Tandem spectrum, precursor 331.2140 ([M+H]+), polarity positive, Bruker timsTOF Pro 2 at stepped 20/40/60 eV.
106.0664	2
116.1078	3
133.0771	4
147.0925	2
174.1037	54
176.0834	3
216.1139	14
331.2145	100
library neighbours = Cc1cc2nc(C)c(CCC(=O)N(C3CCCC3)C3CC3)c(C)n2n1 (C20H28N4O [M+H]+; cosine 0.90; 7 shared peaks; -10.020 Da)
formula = C18H26N4O2
fragments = 216.1139 C12H14N3O+; 174.1037 C10H12N3+
smiles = CCC1CN(C(=O)CCc2c(C)nc3cc(C)nn3c2C)CCO1
name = 1-(2-ethylmorpholin-4-yl)-3-{2,5,7-trimethylpyrazolo[1,5-a]pyrimidin-6-yl}propan-1-one
